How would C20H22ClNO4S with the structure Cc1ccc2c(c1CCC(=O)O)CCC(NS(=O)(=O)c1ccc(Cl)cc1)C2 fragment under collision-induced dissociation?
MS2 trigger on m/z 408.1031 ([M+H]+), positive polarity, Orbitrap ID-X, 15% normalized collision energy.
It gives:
217.1226 0.51 C14H17O2+, 199.1119 1.00 C14H15O+
181.1014 0.45 C14H13+, 157.1012 0.14 C12H13+
155.0855 0.05 C12H11+
